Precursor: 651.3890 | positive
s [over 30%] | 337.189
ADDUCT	[2M+Na]+
NEUTRAL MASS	314.1994
FORMULA	C19H26N2O2
FRAGMENTS	337.189 C19H26N2NaO2+
INSTRUMENT	Bruker timsTOF Pro 2
COLLISION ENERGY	stepped 20/40/60 eV
CCS	254.0
